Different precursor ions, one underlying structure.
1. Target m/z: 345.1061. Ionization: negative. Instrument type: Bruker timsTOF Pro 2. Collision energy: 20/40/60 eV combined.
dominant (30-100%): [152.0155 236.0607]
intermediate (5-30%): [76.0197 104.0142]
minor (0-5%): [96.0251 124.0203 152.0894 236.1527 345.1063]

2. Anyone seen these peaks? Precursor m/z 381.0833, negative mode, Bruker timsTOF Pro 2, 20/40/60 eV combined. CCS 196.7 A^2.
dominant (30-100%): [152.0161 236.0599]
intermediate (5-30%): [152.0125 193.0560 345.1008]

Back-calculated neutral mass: 346.1134 from 345.1061 as [M-H]-; 346.1139 from 381.0833 as [M+Cl]-.
Formula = C18H16F2N2O3
Fragments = from the [M-H]- precursor, 236.0607 C11H9FN2O3-, 152.0155 C7H3FNO2-, 124.0203 C6H3FNO-, 104.0142 C6H2NO-, 76.0197 C5H2N-
Name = N-{3-fluoro-4-[(3-fluorophenyl)methoxy]phenyl}-5-oxopyrrolidine-2-carboxamide
Smiles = O=C1CCC(C(=O)Nc2ccc(OCc3cccc(F)c3)c(F)c2)N1
